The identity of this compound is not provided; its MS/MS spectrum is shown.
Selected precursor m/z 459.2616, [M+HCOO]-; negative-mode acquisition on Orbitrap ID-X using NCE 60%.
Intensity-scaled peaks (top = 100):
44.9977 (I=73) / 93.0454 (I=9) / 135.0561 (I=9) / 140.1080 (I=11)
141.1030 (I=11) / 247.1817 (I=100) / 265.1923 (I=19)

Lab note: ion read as [M+HCOO]-, so M = 459.2616 - 44.9982 = 414.2634 Da.
5 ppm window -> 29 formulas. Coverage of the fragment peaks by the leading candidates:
C23H34N4O3 +0.7 ppm, 100%
C16H34N10OS -0.9 ppm, 100%
C21H36F2N4S +1.3 ppm, 100%
Rather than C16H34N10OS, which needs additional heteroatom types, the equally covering C23H34N4O3 is selected (+0.7 ppm, RDBE 9).
Product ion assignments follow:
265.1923 C15H25N2O2-, loss of C9H10N2O3
247.1817 C15H23N2O-, loss of C9H12N2O4
141.1030 C7H13N2O-, loss of C17H22N2O4
140.1080 C8H14NO-, loss of C16H21N3O4
135.0561 C7H7N2O-, loss of C17H28N2O4
93.0454 C5H5N2-, loss of C19H30N2O5
Substructure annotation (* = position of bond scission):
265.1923 *NC(=O)C1CCC(NC(=O)CC2CCCCC2)CC1
141.1030 *NC(=O)C1CCC(N*)CC1
140.1080 *NC(=O)CC1CCCCC1
135.0561 *c1ccc(NC(C)=O)nc1
In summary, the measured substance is C1CC(C(=O)NCc2ccc(NC(C)=O)nc2)CCC1NC(=O)CC1CCCCC1, of composition C23H34N4O3.
The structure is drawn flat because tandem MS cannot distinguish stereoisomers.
